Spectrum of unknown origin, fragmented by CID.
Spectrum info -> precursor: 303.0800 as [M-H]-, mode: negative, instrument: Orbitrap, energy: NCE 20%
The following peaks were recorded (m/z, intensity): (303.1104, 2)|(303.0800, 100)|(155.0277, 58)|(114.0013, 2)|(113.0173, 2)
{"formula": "C15H16N2O3S", "groups": "amide; ketone; methoxy; benzene ring; thiazole", "smiles": "c1cc(OC)ccc1CC(=O)Nc1nc(C)c(C(C)=O)s1"}
